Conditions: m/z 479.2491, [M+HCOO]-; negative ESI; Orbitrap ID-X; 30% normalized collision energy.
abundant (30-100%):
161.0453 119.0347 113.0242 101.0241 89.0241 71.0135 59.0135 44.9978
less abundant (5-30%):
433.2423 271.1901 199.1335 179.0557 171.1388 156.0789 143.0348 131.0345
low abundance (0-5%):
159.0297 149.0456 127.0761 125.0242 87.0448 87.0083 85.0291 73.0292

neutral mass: 434.2516
precursor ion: C22H39O11-
fragments: 161.0453 C6H9O5-, 119.0347 C4H7O4-, 113.0242 C5H5O3-, 101.0241 C4H5O3-, 89.0241 C3H5O3-, 71.0135 C3H3O2-, 59.0135 C2H3O2-, 44.9978 CHO2-
diagnostic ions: 113.0242 = hexuronic-acid or hexose ring fragment, 59.0135 = acetate or sugar cross-ring ion
formula: C21H38O9
rdbe: 3
class: Prenol lipids
groups: ketone, alcohol, glycoside
smiles: CC(C)CCC1(O)C(=O)C(C)(C)C(OC2OC(CO)C(O)C(O)C2O)C(C)(C)C1O
